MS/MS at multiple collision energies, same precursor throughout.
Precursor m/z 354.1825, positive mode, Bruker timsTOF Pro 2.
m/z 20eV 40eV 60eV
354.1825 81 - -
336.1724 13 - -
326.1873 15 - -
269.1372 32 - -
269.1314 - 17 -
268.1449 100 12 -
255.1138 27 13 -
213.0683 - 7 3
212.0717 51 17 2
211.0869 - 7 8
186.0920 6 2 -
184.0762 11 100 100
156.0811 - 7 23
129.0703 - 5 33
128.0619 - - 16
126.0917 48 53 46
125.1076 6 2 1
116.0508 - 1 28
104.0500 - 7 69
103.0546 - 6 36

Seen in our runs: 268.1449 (C16H18N3O+) tops the low-energy scan, 184.0762 (C12H10NO+) tops the high-energy scan.
{"adduct": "[M+H]+", "fragments": "336.1724 C20H22N3O2+, 326.1873 C19H24N3O2+, 269.1314 C16H17N2O2+, 268.1449 C16H18N3O+, 255.1138 C15H15N2O2+, 212.0717 C13H10NO2+, 184.0762 C12H10NO+, 156.0811 C11H10N+", "formula": "C20H23N3O3", "smiles": "CN1CCN(C(=O)c2nc(-c3ccccc3)oc2C2CC2)C(C)(C)C1=O"}
